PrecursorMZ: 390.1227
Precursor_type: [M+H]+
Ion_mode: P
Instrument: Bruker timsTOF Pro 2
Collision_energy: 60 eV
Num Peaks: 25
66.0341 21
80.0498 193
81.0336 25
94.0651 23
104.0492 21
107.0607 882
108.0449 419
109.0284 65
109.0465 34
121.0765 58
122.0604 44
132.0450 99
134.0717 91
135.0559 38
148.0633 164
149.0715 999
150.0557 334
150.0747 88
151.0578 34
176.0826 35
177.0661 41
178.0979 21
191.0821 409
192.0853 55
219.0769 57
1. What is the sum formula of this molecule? C19H20ClN3O4
2. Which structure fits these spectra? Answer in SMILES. CC(=O)Nc1cc(NC(C)=O)cc(C(=O)NCCOc2ccc(Cl)cc2)c1
